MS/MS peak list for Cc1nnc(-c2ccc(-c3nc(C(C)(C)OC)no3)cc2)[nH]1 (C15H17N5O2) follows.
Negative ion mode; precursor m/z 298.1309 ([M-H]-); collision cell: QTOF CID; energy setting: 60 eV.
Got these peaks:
183.0673 (157) 171.0567 (171) 170.0366 (1000) 158.0732 (203) 157.0646 (259) 140.0383 (431) 139.0301 (343) 130.0667 (189) 115.0423 (377) 115.0298 (136) 114.0350 (315) 102.0351 (378)
Collision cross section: 180.5
